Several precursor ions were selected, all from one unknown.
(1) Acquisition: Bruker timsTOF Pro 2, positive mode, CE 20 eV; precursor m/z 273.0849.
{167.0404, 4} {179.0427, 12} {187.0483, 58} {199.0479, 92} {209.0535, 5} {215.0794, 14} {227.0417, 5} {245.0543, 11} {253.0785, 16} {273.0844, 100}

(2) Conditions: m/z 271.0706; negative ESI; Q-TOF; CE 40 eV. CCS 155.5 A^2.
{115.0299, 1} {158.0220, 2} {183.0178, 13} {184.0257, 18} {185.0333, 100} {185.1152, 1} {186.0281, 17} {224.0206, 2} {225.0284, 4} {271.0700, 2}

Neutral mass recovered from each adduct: 272.0776 from 273.0849 as [M+H]+; 272.0779 from 271.0706 as [M-H]-.
1. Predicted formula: C12H11F3N2O2
2. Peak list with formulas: from the [M-H]- precursor, 225.0284 C10H4F3N2O-; 185.0333 C8H4F3N2-; 184.0257 C8H3F3N2-; 183.0178 C8H2F3N2-
3. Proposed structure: C(#N)c1ccc(NC(=O)COCC)cc1C(F)(F)F
